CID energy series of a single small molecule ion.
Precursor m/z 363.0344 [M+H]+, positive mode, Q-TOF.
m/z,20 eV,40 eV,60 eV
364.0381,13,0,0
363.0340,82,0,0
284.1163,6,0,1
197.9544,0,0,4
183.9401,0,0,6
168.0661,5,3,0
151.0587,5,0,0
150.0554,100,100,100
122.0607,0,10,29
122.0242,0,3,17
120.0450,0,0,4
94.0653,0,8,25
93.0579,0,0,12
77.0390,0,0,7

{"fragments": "150.0554 C8H8NO2+, 122.0607 C7H8NO+, 122.0242 C6H4NO2+, 94.0653 C6H8N+, 93.0579 C6H7N+", "formula": "C16H15BrN2O3", "name": "8-bromo-4-(2-cyclobutyl-1,3-oxazole-4-carbonyl)-3,4-dihydro-2H-1,4-benzoxazine", "smiles": "O=C(c1coc(C2CCC2)n1)N1CCOc2c(Br)cccc21"}
